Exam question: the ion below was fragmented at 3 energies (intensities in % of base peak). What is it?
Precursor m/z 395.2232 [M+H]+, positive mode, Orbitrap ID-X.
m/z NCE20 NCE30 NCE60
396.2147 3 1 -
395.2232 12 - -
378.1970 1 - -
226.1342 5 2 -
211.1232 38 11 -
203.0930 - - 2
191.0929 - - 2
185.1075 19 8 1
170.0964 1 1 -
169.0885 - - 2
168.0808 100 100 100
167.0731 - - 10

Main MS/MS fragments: 211.1232 C14H15N2+; 185.1075 C12H13N2+; 168.0808 C12H10N+; 167.0731 C12H9N+. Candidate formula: C26H26N4. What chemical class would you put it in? Phenylpyridines. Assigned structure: c1cccc(-c2ccc(CNCCNCc3ccc(-c4ccccn4)cc3)cc2)n1.
